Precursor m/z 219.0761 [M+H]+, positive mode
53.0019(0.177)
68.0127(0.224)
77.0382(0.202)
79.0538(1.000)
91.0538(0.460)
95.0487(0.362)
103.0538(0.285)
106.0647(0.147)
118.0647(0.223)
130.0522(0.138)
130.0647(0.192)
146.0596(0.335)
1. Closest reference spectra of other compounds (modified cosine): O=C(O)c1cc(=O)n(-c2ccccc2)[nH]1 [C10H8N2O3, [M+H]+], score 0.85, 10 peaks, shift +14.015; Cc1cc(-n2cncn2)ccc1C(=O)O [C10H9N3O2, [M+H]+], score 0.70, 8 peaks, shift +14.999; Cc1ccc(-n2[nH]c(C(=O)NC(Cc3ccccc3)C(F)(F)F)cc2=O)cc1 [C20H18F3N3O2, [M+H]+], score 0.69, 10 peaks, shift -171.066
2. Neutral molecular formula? C11H10N2O3
3. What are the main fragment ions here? 130.0522 C8H6N2+, 91.0538 C7H7+, 79.0538 C6H7+, 77.0382 C6H5+, 68.0127 C3H2NO+
4. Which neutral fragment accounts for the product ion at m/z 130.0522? C3H5O3
5. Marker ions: 77.0382 = phenyl
6. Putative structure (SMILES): Cc1ccc(-n2[nH]c(C(=O)O)cc2=O)cc1
7. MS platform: Orbitrap ID-X
8. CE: NCE 60%
